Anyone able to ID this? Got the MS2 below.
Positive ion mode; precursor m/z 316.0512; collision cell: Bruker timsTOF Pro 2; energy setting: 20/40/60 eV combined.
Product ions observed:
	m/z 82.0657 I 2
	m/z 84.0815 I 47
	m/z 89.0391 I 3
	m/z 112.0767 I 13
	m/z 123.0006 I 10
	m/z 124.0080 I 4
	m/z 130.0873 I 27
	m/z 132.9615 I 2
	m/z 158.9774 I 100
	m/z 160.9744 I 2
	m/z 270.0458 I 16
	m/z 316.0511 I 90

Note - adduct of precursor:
[M+H]+
Based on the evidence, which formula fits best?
C14H15Cl2NO3
Structure, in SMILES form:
CC1(C(=O)O)CCN(C(=O)Cc2ccc(Cl)c(Cl)c2)C1
